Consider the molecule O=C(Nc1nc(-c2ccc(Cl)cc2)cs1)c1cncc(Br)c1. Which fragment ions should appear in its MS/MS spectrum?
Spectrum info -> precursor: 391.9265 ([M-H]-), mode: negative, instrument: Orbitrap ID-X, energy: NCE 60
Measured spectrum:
57.975 82
78.918 999 Br-
166.973 190
180.940 32 C6H2BrN2-
199.917 48
207.987 158
223.947 663
234.975 43 C10H4ClN2OS-
